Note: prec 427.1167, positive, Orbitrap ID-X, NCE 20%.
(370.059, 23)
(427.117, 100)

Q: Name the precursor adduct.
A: [M+H]+
Q: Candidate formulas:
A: C21H19ClN4O4 (-0.1 ppm), C12H29ClFN4O3PS2 (+0.7 ppm), C15H19F4N4O4P (+3.3 ppm), C19H24ClN2O5P (-4.0 ppm); 137 CHNOPSFCl formulas within 5 ppm
Q: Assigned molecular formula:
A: C21H19ClN4O4
Q: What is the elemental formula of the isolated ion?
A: C21H20ClN4O4+
Q: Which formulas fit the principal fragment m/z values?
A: 370.059 C18H13ClN3O4+
Q: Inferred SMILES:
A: COc1cc2nccc(Oc3ccc(NC(=O)NC4CC4)c(Cl)c3)c2cc1C(N)=O
Q: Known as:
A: Lenvatinib
